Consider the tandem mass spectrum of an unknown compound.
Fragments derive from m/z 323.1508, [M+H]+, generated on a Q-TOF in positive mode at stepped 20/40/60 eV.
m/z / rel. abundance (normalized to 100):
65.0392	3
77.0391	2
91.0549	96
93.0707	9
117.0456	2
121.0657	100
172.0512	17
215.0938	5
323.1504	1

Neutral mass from [M+H]+: 323.1508 - 1.0073 = 322.1435 Da.
Elemental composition C18H18N4O2 (+1.7 ppm, RDBE 12), picked from 39 formulas within 10 ppm.
Which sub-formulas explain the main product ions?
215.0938 C11H11N4O+, loss of C7H8O
172.0512 C9H6N3O+, loss of C9H13NO
121.0657 C8H9O+, loss of C10H10N4O
93.0707 C7H9+, loss of C11H10N4O2
91.0549 C7H7+, loss of C11H12N4O2; benzyl/tropylium
65.0392 C5H5+, loss of C13H14N4O2
Bond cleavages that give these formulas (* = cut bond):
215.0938 *CN(C)C(=O)c1cnn(-c2ccccc2)n1
172.0512 *C(=O)c1cnn(-c2ccccc2)n1
121.0657 *Cc1ccccc1OC
93.0707 *Cc1ccccc1*
Matched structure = N-[(2-methoxyphenyl)methyl]-N-methyl-2-phenyl-2H-1,2,3-triazole-4-carboxamide, C18H18N4O2, COc1ccccc1CN(C)C(=O)c1cnn(-c2ccccc2)n1
